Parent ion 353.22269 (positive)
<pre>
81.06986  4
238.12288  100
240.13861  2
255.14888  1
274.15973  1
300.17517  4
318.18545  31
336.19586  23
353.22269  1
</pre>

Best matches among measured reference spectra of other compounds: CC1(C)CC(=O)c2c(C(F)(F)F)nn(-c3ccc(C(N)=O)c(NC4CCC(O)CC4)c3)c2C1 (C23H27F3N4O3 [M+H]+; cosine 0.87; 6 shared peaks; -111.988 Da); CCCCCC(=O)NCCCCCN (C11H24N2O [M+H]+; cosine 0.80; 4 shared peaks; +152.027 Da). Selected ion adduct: [M+H]+. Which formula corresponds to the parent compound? C22H28N2O2. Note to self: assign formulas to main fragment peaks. 336.19586 C22H26NO2+, 318.18545 C22H24NO+, 300.17517 C22H22N+, 238.12288 C16H16NO+, 81.06986 C6H9+. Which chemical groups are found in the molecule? amide, alcohol, aniline nitrogen, benzene ring. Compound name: Grp94 Inhibitor-1. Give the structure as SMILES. c1c(-c2ccc(C(C)C)cc2)ccc(NC2CCC(O)CC2)c1C(N)=O. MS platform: Orbitrap ID-X. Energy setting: 30% (normalized).
